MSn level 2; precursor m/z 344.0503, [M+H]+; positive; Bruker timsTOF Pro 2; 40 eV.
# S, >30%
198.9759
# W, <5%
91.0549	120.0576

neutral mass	343.0419
formula	C14H18BrNO4
precursor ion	C14H19BrNO4+
fragments	198.9759 C8H8BrO+, 120.0576 C8H8O+
smiles	COC(=O)C1CC(O)CN1Cc1ccc(OC)cc1Br
